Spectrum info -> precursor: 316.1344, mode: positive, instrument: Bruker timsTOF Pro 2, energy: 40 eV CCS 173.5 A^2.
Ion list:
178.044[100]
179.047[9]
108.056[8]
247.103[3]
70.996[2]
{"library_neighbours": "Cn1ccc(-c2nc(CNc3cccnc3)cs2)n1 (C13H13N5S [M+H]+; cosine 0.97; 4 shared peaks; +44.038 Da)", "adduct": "[M+H]+", "candidate_formulas": "C14H17N7S (+1.6 ppm), C10H25N3O4S2 (-4.8 ppm), C10H23ClFN5OS (-7.8 ppm); 43 CHNOPSFCl formulas within 10 ppm", "formula": "C14H17N7S", "fragments": "178.044 C8H8N3S+; 108.056 C5H6N3+", "smiles": "Cn1ccc(-c2nc(CN3CCCC3c3ncn[nH]3)cs2)n1"}
